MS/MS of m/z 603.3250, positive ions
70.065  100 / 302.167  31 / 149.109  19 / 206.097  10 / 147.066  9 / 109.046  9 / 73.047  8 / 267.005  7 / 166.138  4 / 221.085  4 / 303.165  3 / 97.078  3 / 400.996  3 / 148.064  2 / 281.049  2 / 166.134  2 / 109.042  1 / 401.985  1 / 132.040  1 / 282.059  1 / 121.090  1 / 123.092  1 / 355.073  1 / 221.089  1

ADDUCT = [2M+H]+
FORMULA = C17H20FN3O
NAME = 1-[2-(3,5-dimethyl-1H-pyrazol-4-yl)pyrrolidin-1-yl]-2-(3-fluorophenyl)ethan-1-one
SMILES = Cc1n[nH]c(C)c1C1CCCN1C(=O)Cc1cccc(F)c1
INSTRUMENT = Bruker timsTOF Pro 2
COLLISION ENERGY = 60 eV
CCS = 231.5
